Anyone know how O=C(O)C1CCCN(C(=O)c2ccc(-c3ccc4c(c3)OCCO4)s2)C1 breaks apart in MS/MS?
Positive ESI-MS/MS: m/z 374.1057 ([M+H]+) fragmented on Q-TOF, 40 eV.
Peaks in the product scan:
{"ms2": [[245.027,100,"C13H9O3S+"],[173.060,11],[217.033,11,"C12H9O2S+"]]}
